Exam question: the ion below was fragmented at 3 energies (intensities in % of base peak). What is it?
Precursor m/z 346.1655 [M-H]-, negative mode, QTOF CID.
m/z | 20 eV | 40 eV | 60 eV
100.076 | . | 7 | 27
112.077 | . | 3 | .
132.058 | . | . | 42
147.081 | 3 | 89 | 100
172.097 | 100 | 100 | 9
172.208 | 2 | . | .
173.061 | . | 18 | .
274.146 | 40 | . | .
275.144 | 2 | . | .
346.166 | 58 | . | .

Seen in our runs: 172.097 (C8H14NO3-) tops the low-energy scan, 147.081 (C10H11O-) tops the high-energy scan.
1. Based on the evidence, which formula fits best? C19H25NO5
2. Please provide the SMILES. O=C(O)CCN(C(=O)CC1CCOc2ccccc21)C1CCOCC1
